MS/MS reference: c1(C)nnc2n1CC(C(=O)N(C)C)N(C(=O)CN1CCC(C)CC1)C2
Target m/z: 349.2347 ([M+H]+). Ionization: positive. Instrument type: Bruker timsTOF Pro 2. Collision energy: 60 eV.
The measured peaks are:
mass_to_charge: [112.113, 70.065, 69.070, 137.082, 96.056, 135.068]
RelativeIntensity: [1000, 288, 90, 66, 24, 22]
ion: ["C7H14N+", "C4H8N+", "C5H9+", "C6H9N4+", "C4H6N3+", "C6H7N4+"]
CCS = 182.7
